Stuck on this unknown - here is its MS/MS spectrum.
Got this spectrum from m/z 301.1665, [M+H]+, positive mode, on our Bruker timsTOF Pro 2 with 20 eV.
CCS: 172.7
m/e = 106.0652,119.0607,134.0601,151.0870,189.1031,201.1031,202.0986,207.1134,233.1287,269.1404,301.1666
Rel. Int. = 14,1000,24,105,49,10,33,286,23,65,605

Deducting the [M+H]+ adduct from the precursor gives 301.1665 - 1.0073 = 300.1592 Da.
With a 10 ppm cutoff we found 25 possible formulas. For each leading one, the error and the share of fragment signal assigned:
C13H21FN4O3 -1.8 ppm, 89%
C16H20N4O2 +2.0 ppm, 98%
C14H25N2O3P -3.5 ppm, 89%
In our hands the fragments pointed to C16H20N4O2: +2.0 ppm, RDBE 9.
Product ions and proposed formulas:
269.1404 C15H17N4O+, loss of methanol (CH4O)
207.1134 C11H15N2O2+, loss of C5H6N2
189.1031 C11H13N2O+, loss of C5H8N2O
151.0870 C8H11N2O+, loss of C8H10N2O
119.0607 C7H7N2+, loss of C9H14N2O2
Substructures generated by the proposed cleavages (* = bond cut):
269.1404 *C1CC(c2ncc[nH]2)N(C(=O)c2cc(CC)ccn2)C1
207.1134 *C(CN(*)C(=O)c1cc(CC)ccn1)OC
151.0870 *CC(CC(*)c1ncc[nH]1)OC
Structure: CCc1ccnc(C(=O)N2CC(OC)CC2c2ncc[nH]2)c1 (C16H20N4O2).
